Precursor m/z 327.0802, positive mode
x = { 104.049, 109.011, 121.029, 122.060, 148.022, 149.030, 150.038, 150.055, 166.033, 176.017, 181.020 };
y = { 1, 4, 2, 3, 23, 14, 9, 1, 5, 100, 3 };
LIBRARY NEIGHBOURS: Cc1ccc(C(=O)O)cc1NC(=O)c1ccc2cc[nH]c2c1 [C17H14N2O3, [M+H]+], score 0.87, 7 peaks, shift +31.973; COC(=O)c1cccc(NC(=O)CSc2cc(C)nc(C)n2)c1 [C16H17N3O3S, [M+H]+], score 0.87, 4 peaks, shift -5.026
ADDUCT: [M+H]+
FORMULA: C17H14N2O3S
FRAGMENTS: 176.017 C9H6NOS+, 150.038 C8H8NS+, 149.030 C8H7NS+, 148.022 C8H6NS+, 122.060 C7H8NO+
SMILES: COC(=O)c1ccc(NC(=O)c2ccc3nc(C)sc3c2)cc1
INSTRUMENT: Orbitrap ID-X
COLLISION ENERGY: NCE 60%
